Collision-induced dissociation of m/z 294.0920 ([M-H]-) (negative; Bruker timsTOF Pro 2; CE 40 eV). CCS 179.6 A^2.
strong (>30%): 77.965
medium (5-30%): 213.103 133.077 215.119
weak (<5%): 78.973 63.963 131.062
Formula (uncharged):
C13H17N3O3S
Annotation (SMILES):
c1cc2c(cc1NC(=O)C1CC1C)N(S(N)(=O)=O)CC2
